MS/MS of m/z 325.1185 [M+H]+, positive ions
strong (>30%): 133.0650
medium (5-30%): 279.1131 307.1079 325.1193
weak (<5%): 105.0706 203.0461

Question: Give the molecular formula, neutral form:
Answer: C18H16N2O4
Question: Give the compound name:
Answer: N-(3-methyl-2-oxo-2,3-dihydro-1,3-benzoxazol-6-yl)-3,4-dihydro-1H-2-benzopyran-1-carboxamide
Question: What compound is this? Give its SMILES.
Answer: Cn1c(=O)oc2cc(NC(=O)C3OCCc4ccccc43)ccc21
Question: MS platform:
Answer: Bruker timsTOF Pro 2
Question: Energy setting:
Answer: 20 eV
Question: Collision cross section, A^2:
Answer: 178.0
